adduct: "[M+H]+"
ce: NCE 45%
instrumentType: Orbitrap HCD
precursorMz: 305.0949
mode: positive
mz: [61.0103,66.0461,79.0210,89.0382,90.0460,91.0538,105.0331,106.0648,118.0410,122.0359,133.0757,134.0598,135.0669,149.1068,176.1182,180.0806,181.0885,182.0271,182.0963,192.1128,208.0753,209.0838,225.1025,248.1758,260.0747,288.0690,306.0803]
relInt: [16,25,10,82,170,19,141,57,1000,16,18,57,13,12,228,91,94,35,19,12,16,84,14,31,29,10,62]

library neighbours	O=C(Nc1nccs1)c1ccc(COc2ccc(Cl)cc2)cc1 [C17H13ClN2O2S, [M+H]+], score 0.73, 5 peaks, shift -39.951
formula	C15H16N2O3S
fragments	209.0838 C14H11NO+; 180.0806 C13H10N+; 134.0598 C8H8NO+; 118.0410 C8H6O+; 106.0648 C7H8N+; 105.0331 C7H5O+; 90.0460 C7H6+; 89.0382 C7H5+
groups	amide; sulfone; aniline nitrogen; benzene ring
smiles	CS(=O)(=O)c1ccc(NCc2ccc(C(N)=O)cc2)cc1
